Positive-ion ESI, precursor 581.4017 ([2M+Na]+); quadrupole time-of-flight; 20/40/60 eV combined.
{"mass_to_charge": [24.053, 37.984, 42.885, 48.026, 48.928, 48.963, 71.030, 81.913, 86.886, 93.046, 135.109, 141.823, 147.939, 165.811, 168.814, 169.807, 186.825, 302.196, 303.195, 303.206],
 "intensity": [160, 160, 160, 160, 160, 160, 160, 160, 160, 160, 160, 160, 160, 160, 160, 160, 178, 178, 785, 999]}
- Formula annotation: C14H25N5O
- how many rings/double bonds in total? 5
- SMILES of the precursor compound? CC1CCCN(C(=O)NCc2n[nH]c(C(C)(C)C)n2)C1
